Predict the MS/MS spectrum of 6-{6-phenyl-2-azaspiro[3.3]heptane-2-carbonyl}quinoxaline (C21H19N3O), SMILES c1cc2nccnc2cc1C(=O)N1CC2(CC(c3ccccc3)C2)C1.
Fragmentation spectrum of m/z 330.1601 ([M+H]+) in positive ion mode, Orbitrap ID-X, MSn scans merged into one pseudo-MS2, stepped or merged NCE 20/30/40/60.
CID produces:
102.034 38 C7H4N+
128.062 35 C10H8+
129.045 42 C8H5N2+
129.070 51 C10H9+
147.055 27
157.039 100 C9H5N2O+
157.051 39
330.160 75 C21H20N3O+
